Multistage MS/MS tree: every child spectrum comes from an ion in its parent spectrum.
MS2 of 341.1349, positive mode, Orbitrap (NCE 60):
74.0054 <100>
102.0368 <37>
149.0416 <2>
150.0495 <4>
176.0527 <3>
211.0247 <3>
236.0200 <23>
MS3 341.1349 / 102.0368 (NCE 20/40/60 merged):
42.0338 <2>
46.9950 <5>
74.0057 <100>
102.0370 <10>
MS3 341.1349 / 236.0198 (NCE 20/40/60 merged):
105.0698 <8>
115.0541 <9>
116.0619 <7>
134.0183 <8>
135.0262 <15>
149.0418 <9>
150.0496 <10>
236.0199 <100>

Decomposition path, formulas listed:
C16H25N2O2S2+, minus C12H17NO2S gives C4H8NS+
C16H25N2O2S2+, minus C5H15NO gives C11H10NOS2+
adduct: [M+H]+
formula: C16H24N2O2S2
smiles: CCOC(=O)c1c(NC(=S)N(C)CC)sc2c1C(C)CCC2
name: ethyl 2-({[ethyl(methyl)amino]carbothioyl}amino)-4-methyl-4,5,6,7-tetrahydro-1-benzothiophene-3-carboxylate
